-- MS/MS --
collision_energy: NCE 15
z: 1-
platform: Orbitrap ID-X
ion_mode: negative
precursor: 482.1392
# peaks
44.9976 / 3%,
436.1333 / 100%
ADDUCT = [M+HCOO]-
NEUTRAL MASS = 437.1409
FORMULA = C23H23N3O4S
FRAGMENTS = 436.1333 C23H22N3O4S-
CLASS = Benzene and substituted derivatives
NAME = N-(4-{[2-(5-METHOXY-1H-INDOL-3-YL)ETHYL]CARBAMOYL}PHENYL)-5,6-DIHYDRO-1,4-OXATHIINE-2-CARBOXAMIDE
SMILES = COc1ccc2[nH]cc(CCNC(=O)c3ccc(NC(=O)C4=CSCCO4)cc3)c2c1
